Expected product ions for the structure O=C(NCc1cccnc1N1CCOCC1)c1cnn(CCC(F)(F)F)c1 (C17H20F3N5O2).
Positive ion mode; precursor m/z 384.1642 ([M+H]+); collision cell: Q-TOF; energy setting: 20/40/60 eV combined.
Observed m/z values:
peak_mz = 85.053; 92.050; 95.024; 119.061; 121.076; 131.061; 133.076; 134.084; 147.092; 149.071; 149.108; 159.092; 165.103; 177.103; 191.043; 384.165
Relative intensity = 2; 19; 10; 3; 42; 2; 16; 6; 6; 21; 14; 3; 83; 100; 41; 47
